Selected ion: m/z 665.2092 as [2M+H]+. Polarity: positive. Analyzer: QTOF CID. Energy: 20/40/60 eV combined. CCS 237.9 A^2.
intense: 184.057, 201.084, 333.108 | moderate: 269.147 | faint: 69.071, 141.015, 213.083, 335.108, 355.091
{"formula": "C14H18F2N2O3S", "smiles": "CC1(CS(=O)(=O)NCCNC(=O)c2c(F)cccc2F)CC1", "name": "2,6-difluoro-N-{2-[(1-methylcyclopropyl)methanesulfonamido]ethyl}benzamide"}
